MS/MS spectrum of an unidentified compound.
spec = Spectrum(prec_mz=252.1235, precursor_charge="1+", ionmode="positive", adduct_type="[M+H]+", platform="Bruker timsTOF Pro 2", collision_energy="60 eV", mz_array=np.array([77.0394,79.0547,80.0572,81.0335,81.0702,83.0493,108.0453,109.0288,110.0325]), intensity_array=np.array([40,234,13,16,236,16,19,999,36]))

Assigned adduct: [M+H]+. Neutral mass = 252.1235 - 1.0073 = 251.1162 Da.
10 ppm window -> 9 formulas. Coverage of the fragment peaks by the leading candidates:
C13H17NO4 +1.9 ppm, 97%
C11H19F2NOS +2.7 ppm, 34%
C14H13N5 -3.5 ppm, 34%
C11H14FN5O -8.0 ppm, 97%
Candidate C13H17NO4 preferred (+1.9 ppm, RDBE 6); candidates such as C11H14FN5O achieve the same coverage only with more heteroatom kinds.
Observed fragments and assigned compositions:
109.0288 C6H5O2+, loss of C7H13NO2
81.0702 C6H9+, loss of C7H9NO4
79.0547 C6H7+, loss of C7H11NO4
77.0394 C6H5+, loss of C7H13NO4
Confirmed: Cc1occc1C(=O)NC1CCC(C(=O)O)CC1 (C13H17NO4).
